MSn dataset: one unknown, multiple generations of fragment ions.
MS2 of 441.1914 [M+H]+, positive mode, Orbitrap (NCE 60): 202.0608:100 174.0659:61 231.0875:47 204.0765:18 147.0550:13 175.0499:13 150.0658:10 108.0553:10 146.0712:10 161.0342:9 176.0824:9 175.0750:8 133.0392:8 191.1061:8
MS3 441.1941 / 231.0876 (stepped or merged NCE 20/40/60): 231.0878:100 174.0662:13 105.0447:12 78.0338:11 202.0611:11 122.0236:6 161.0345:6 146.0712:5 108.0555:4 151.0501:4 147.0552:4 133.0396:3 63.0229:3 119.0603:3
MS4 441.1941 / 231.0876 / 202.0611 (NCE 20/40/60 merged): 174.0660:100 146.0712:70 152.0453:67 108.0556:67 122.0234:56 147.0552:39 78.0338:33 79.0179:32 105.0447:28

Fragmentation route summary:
C23H26FN4O4+, minus C12H15FO2 gives C11H11N4O2+, minus CH3N gives C10H8N3O2+
FORMULA: C23H25FN4O4
SMILES: COc1cc(OC)cc(C2(F)CCN(C(=O)c3ccc(=O)n(-c4cnn(C)c4)c3)CC2)c1
